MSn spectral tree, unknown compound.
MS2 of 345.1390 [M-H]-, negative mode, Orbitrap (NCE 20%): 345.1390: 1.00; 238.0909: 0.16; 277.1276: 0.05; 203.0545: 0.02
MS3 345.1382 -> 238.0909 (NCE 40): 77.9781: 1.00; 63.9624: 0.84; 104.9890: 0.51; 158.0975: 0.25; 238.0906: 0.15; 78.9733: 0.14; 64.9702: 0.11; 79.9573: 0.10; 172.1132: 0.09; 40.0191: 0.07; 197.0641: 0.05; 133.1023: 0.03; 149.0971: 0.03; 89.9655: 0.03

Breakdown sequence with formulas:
C17H21N4O2S- -(C5H5N3)-> C12H16NO2S-
What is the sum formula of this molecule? C17H22N4O2S. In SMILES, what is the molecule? Cc1cc(C)c(C)c(S(=O)(=O)NC2CN(c3cnccn3)C2)c1C. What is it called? 2,3,5,6-tetramethyl-N-[1-(pyrazin-2-yl)azetidin-3-yl]benzene-1-sulfonamide.
